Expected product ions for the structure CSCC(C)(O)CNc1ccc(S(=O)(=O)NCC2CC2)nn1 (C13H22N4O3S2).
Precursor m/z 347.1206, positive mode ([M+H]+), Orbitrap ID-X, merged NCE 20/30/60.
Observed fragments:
55.0541 19 C4H7+
58.9948 12 C2H3S+
61.0104 41 C2H5S+
67.0540 6
70.0648 10 C4H8N+
79.0287 8 C4H3N2+
101.0418 21 C5H9S+
119.0601 8
132.0554 9 C7H6N3+
146.0710 45 C8H8N3+
147.0789 6 C8H9N3+
148.0867 10 C8H10N3+
164.0817 6 C8H10N3O+
227.0598 54 C8H11N4O2S+
241.0753 5 C9H13N4O2S+
275.0632 36 C9H15N4O2S2+
281.1069 53 C12H17N4O2S+
293.0738 9 C9H17N4O3S2+
329.1098 100 C13H21N4O2S2+
347.1202 39 C13H23N4O3S2+
